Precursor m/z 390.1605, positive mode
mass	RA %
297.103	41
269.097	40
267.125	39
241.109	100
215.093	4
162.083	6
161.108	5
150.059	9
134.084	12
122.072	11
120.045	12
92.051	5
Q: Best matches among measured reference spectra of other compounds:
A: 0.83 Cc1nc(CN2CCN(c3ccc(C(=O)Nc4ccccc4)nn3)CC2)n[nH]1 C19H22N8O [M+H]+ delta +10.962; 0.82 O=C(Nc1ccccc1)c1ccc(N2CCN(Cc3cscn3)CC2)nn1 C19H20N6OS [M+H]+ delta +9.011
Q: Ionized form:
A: [M+H]+
Q: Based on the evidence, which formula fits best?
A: C18H23N5O3S
Q: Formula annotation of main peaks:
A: 297.103 C12H17N4O3S+, 267.125 C15H15N4O+, 241.109 C13H13N4O+
Q: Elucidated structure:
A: n1nc(N2CCN(CCS(C)(=O)=O)CC2)ccc1C(=O)Nc1ccccc1
Q: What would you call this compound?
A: 6-[4-(2-methanesulfonylethyl)piperazin-1-yl]-N-phenylpyridazine-3-carboxamide
Q: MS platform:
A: Bruker timsTOF Pro 2
Q: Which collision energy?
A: 40 eV
Q: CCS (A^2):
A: 193.0
